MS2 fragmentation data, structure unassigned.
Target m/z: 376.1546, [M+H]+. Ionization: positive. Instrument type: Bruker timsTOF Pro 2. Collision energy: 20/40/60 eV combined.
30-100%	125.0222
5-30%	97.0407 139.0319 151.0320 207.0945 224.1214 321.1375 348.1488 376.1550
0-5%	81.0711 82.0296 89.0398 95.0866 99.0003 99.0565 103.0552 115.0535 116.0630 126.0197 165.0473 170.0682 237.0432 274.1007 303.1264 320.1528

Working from [M+H]+: M = 376.1546 - 1.0073 = 375.1473 Da.
Mass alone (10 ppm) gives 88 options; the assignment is C18H22ClN5O2, error +3.0 ppm, RDBE 10.
Explained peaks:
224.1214 C13H19ClN+, loss of C5H4N4O2
207.0945 C13H16Cl+, loss of C5H7N5O2
151.0320 C9H8Cl+, loss of C9H15N5O2
139.0319 C8H8Cl+, loss of C10H15N5O2
115.0535 C9H7+, loss of C9H16ClN5O2
103.0552 C8H7+, loss of C10H16ClN5O2
95.0866 C7H11+, loss of C11H12ClN5O2
Product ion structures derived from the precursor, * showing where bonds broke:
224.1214 *NCC1(c2cccc(Cl)c2)CCCCC1
207.0945 *CC1(c2cccc(Cl)c2)CCCCC1
95.0866 *CC1(*)CCCCC1
Solution: 1-(carbamoylmethyl)-N-{[1-(3-chlorophenyl)cyclohexyl]methyl}-1H-1,2,3-triazole-4-carboxamide (C18H22ClN5O2), SMILES NC(=O)Cn1cc(C(=O)NCC2(c3cccc(Cl)c3)CCCCC2)nn1.
